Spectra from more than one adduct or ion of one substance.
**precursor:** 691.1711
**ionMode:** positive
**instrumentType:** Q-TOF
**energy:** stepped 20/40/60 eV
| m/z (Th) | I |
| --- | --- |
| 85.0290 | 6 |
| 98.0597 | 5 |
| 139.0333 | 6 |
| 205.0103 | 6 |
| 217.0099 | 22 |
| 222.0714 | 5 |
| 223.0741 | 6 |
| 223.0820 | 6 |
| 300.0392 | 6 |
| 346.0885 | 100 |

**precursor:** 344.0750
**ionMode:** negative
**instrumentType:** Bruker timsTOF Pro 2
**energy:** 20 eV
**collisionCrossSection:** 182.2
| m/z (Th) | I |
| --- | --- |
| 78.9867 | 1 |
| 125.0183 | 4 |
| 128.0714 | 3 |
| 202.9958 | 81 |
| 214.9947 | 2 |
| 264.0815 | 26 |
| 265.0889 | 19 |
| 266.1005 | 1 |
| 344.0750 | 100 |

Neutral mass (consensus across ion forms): 345.0819 from 691.1711 as [2M+H]+, 345.0823 from 344.0750 as [M-H]-
Which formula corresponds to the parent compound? C13H19N3O4S2
Interpreted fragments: from the [M-H]- precursor, 265.0889 C12H15N3O2S-; 264.0815 C12H14N3O2S-; 202.9958 C6H7N2O2S2-; 125.0183 C5H5N2S-
Inferred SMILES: CCOC1CC1C(=O)N1CCc2nc(NS(C)(=O)=O)sc2C1
